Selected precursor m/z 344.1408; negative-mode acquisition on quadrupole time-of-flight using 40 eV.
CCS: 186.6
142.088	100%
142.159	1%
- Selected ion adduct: [M-H]-
- Give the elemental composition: C18H20FN3O3
- Formula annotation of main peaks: 142.088 C7H12NO2-
- Contained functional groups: carboxylic acid, amide, benzene ring, pyrazole, aryl fluoride
- Deduced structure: C1CCCCC1(NC(=O)Cc1ccn(-c2ccc(F)cc2)n1)C(=O)O
